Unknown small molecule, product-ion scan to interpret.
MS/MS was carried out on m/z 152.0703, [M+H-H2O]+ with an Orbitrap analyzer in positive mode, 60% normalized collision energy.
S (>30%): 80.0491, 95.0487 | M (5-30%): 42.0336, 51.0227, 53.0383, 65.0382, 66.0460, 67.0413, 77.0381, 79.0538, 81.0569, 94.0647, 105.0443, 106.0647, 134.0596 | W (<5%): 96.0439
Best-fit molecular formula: C8H11NO3
Give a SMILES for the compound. OCc1cnc(C)c(O)c1CO
What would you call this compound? pyridoxine
